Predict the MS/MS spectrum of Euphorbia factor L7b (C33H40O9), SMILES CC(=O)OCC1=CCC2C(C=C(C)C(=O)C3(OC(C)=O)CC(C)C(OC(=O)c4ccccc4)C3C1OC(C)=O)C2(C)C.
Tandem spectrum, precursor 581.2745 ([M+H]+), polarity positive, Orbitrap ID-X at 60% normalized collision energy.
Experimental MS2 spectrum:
95.049:26[C6H7O+] 105.034:100[C7H5O+] 179.086:23 181.102:24 193.102:26 194.110:24 195.118:20 209.134:22
